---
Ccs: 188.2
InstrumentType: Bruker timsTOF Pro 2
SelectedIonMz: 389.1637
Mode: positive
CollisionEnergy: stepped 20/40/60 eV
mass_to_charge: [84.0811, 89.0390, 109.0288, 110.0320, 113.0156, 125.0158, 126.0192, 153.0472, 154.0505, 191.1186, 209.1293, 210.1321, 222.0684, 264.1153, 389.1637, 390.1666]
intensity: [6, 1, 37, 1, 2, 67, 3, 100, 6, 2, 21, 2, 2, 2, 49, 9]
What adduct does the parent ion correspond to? [M+H]+. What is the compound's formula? C21H25ClN2O3. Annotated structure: Cc1occc1C(=O)NC1CCN(C(=O)C(C)(C)c2cccc(Cl)c2)CC1.
